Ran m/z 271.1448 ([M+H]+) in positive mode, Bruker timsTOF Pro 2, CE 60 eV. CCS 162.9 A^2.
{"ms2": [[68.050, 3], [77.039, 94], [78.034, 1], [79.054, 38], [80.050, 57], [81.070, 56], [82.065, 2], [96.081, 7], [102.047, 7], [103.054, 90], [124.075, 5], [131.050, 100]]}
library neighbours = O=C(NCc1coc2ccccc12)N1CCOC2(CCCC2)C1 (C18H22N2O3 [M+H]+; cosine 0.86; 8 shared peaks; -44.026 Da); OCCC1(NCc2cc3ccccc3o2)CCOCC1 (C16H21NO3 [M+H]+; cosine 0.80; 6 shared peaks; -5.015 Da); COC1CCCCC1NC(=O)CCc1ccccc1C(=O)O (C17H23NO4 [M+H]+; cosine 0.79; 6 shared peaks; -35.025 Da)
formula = C16H18N2O2
fragments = 131.050 C9H7O+, 103.054 C8H7+, 77.039 C6H5+
smiles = O=C(NCc1coc2ccccc12)N1CC2CCC1C2
name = N-[(1-benzofuran-3-yl)methyl]-2-azabicyclo[2.2.1]heptane-2-carboxamide
